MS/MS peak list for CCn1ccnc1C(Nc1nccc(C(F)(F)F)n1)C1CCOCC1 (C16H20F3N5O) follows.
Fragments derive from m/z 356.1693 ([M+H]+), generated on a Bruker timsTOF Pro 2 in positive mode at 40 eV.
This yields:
MZ  rel_int  label
163.124  1.00
193.134  0.36  C11H17N2O+
175.124  0.24
135.093  0.08
110.084  0.08
161.108  0.07
165.140  0.06
109.077  0.06
147.092  0.04  C9H11N2+
162.115  0.04
173.108  0.03
97.077  0.03  C5H9N2+
148.099  0.02
CCS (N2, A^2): 175.5
